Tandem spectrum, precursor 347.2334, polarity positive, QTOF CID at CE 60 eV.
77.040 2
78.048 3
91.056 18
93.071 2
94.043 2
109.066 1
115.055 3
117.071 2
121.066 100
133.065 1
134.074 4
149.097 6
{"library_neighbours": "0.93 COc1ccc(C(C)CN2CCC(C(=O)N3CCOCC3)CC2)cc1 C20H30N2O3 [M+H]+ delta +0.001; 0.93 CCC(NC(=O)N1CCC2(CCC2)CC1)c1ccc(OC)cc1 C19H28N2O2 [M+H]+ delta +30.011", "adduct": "[M+H]+", "formula": "C20H30N2O3", "smiles": "COc1ccc(C(C)CN2CCCC(C(=O)N3CCOCC3)C2)cc1"}
